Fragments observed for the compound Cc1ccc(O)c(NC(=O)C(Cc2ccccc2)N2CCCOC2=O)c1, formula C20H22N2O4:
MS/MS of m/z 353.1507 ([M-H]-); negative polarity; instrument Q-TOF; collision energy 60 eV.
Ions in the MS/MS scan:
s [> 30 %]	122.061	148.040
m [5–30 %]	101.040	121.053	132.045	140.051
w [≤ 5 %]	234.093
